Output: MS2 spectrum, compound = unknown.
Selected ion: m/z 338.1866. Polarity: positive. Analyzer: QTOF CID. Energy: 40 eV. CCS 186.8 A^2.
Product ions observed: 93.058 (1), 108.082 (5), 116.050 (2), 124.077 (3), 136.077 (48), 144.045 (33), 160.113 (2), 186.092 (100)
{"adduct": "[M+H]+", "formula": "C20H23N3O2", "smiles": "CCCn1cc(C(=O)NCc2c(C)cc(C)[nH]c2=O)c2ccccc21"}
